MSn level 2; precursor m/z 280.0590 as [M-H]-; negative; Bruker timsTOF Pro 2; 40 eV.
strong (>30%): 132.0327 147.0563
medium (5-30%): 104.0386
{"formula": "C12H15N3OS2", "smiles": "COc1cccc(Nc2nnc(SC(C)C)s2)c1", "name": "N-(3-methoxyphenyl)-5-(propan-2-ylsulfanyl)-1,3,4-thiadiazol-2-amine"}
